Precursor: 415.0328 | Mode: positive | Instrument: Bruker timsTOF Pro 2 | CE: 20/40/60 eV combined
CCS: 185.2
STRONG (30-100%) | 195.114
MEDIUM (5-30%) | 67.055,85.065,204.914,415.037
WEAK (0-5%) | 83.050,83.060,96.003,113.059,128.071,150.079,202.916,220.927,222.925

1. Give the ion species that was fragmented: [M+H]+
2. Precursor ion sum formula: C16H20BrN2O4S+
3. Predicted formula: C16H19BrN2O4S
4. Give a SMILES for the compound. C1CC(c2nc(C(C)(C)S(=O)(=O)c3ccc(Br)cc3)no2)CCO1
